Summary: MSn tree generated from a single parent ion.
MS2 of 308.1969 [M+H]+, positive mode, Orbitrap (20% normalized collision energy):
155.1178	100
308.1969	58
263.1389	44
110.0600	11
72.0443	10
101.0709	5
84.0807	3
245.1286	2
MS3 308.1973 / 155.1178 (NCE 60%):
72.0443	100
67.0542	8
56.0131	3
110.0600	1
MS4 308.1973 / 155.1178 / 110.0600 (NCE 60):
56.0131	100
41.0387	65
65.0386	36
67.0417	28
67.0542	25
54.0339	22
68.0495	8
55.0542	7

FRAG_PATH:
C16H26N3O3+, minus C8H11NO2 gives C8H15N2O+, minus C2H7N gives C6H8NO+
Which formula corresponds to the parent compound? C16H25N3O3
Structural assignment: COc1cc(NC2CCCN(C(=O)N(C)C)C2)cc(OC)c1
